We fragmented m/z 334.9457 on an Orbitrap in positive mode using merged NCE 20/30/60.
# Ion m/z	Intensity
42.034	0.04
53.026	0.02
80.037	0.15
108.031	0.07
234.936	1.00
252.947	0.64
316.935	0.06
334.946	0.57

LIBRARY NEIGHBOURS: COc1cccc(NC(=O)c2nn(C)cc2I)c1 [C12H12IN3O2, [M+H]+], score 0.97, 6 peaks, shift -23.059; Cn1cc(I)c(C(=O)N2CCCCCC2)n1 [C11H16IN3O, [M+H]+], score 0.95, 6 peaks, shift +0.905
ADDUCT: [M+H]+
FORMULA: C8H7IN4OS
FRAGMENTS: 316.935 C8H6IN4S+, 234.936 C5H4IN2O+, 108.031 C5H4N2O+, 80.037 C4H4N2+
GROUPS: amide, pyrazole, thiazole
SMILES: c1csc(NC(=O)c2nn(C)cc2I)n1
